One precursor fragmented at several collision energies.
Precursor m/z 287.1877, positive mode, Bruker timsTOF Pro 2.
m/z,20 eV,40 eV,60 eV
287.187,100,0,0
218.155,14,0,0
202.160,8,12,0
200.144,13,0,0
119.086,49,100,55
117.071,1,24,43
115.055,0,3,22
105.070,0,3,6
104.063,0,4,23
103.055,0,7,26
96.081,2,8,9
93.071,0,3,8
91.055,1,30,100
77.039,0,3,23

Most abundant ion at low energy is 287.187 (C16H23N4O+); at high energy it is 91.055 (C7H7+).
Ion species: [M+H]+. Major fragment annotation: 218.155 C14H20NO+; 202.160 C14H20N+; 200.144 C14H18N+; 119.086 C9H11+; 117.071 C9H9+; 115.055 C9H7+; 104.063 C8H8+; 103.055 C8H7+. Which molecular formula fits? C16H22N4O. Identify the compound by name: 1-[2-(4-methylphenyl)ethyl]-3-[(1H-1,2,3-triazol-1-yl)methyl]pyrrolidin-3-ol. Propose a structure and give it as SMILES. Cc1ccc(CCN2CCC(O)(Cn3ccnn3)C2)cc1.
